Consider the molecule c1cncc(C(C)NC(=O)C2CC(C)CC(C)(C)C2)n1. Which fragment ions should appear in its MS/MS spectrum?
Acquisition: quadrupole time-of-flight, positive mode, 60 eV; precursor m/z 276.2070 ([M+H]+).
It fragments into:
BIG PEAKS (over 30%): 107.061 [C6H7N2+]
MID-SIZE PEAKS (5 to 30%): 83.086 [C6H11+] 81.045 [C4H5N2+] 80.050 [C5H6N+] 79.030 [C4H3N2+] 69.071 [C5H9+]
SMALL PEAKS (up to 5%): 124.087 [C6H10N3+] 106.054 [C6H6N2+]
Ion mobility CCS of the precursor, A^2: 172.7
